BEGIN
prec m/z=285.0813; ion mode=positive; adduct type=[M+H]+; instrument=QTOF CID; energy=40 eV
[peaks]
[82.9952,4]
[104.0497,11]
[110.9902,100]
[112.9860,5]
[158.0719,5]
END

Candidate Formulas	C14H18ClO2P (+2.6 ppm), C14H12N4OS (+3.0 ppm), C6H8F4N8O (-6.0 ppm), C16H13ClN2O (+8.4 ppm); 41 CHNOPSFCl formulas within 10 ppm
Formula	C14H12N4OS
Fragments	158.0719 C9H8N3+, 110.9902 C5H3OS+, 82.9952 C4H3S+
Groups	amide; benzene ring; thiophene
Smiles	O=C(NCc1nc(-c2ccccc2)n[nH]1)c1cccs1
Name	N-[(3-phenyl-1H-1,2,4-triazol-5-yl)methyl]thiophene-2-carboxamide
